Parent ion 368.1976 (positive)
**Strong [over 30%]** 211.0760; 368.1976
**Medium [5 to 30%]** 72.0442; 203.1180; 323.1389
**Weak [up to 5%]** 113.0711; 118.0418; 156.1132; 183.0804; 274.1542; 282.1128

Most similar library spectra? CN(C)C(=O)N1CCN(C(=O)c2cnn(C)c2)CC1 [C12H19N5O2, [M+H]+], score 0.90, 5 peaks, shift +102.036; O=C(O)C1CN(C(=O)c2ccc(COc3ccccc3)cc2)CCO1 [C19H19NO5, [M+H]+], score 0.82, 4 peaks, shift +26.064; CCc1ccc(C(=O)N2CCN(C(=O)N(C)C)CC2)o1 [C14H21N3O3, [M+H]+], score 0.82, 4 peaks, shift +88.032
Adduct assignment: [M+H]+
Elemental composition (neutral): C21H25N3O3
Assign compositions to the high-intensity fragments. 323.1389 C19H19N2O3+, 211.0760 C14H11O2+, 203.1180 C12H15N2O+, 72.0442 C3H6NO+
Detected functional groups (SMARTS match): amide, urea, benzene ring, piperazine
Deduced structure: CN(C)C(=O)N1CCN(C(=O)c2ccc(COc3ccccc3)cc2)CC1
Which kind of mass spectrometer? Bruker timsTOF Pro 2
Which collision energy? 20 eV
Collision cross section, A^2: 194.1
